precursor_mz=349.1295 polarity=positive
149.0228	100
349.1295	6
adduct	[M+H]+
candidate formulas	C19H16N4O3 (0.0 ppm), C13H21ClF4N2O2 (-1.6 ppm), C11H20N6O5S (+1.8 ppm); 43 CHNOPSFCl formulas within 5 ppm
formula	C19H16N4O3
fragments	149.0228 C8H5O3+
groups	amide, benzene ring
smiles	c1ccccc1-c1nnc2n1CCN(C(=O)c1ccc3c(c1)OCO3)C2
name	1,3-benzodioxol-5-yl[3-phenyl-5,6-dihydro[1,2,4]triazolo[4,3-a]pyrazin-7(8H)-yl]methanone
instrument	Orbitrap ID-X
collision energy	NCE 45
